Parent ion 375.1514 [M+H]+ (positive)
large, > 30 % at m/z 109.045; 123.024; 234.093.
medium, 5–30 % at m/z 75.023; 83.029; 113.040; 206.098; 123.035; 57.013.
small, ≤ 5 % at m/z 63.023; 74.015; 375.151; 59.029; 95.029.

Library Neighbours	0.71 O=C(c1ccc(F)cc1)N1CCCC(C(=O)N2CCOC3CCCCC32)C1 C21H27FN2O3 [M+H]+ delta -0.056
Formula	C20H20F2N2O3
Precursor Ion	C20H21F2N2O3+
Smiles	c1cc(F)ccc1C(=O)N1CCCC(C(=O)NOCc2ccc(F)cc2)C1
Instrument	Orbitrap ID-X, MSn scans merged into one pseudo-MS2
Collision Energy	stepped or merged NCE 20/30/40/60
